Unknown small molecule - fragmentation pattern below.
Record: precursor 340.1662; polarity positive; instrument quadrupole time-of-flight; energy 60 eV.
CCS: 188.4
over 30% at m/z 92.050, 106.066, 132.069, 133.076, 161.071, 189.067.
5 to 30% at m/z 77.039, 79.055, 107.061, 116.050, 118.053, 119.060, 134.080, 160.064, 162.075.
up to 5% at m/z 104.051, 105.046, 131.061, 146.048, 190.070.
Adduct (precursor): [M+H]+
What's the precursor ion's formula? C19H22N3O3+
Which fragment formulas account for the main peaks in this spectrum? 189.067 C10H9N2O2+; 161.071 C9H9N2O+; 133.076 C8H9N2+
Can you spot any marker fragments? 77.039 = phenyl
Empirical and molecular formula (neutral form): C19H21N3O3
Elucidated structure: CC(COc1ccccc1)NC(=O)c1ccc2c(c1)NC(=O)CN2C
